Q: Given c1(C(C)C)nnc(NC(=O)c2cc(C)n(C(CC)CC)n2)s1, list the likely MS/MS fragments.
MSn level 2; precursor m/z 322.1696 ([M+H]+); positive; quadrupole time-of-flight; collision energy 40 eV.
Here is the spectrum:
- +++ (30-100%): 109.0401 [C5H5N2O+]
- ++ (5-30%): 144.0596 [C5H10N3S+] / 179.1186 [C10H15N2O+]
- + (0-5%): 252.0920 [C10H14N5OS+]
Ion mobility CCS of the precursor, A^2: 182.8
